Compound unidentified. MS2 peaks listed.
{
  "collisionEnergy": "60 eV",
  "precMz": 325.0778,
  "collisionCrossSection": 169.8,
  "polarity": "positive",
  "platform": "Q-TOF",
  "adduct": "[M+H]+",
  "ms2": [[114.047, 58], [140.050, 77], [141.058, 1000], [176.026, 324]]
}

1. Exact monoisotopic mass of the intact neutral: 324.0699
2. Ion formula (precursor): C15H18ClN2O2S+
3. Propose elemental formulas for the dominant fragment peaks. 176.026 C10H7ClN+, 141.058 C10H7N+, 140.050 C10H6N+
4. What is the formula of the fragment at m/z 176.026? C10H7ClN+
5. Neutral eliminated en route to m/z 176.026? C5H11NO2S
6. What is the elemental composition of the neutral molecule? C15H17ClN2O2S
7. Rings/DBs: 8
8. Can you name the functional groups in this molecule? secondary amine; benzene ring; pyridine; aryl chloride
9. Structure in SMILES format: O=S1(=O)CCCC(NCc2c(Cl)ccc3cccnc23)C1
10. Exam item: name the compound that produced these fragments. 3-{[(7-chloroquinolin-8-yl)methyl]amino}-1lambda6-thiane-1,1-dione
